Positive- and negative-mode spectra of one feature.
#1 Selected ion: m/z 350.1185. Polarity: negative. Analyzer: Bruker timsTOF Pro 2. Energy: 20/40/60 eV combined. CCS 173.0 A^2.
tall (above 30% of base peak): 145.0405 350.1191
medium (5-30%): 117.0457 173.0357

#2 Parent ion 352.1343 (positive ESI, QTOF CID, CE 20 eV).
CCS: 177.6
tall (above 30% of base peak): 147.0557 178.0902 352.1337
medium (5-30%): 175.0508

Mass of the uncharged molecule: 351.1258 from 350.1185 as [M-H]-; 351.1270 from 352.1343 as [M+H]+.
formula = C16H21N3O4S
fragments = from the [M-H]- precursor, 173.0357 C9H5N2O2-; 145.0405 C8H5N2O-; 117.0457 C7H5N2-
smiles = CS(=O)(=O)CC1CCN(C(=O)Cn2c(=O)[nH]c3ccccc32)CC1
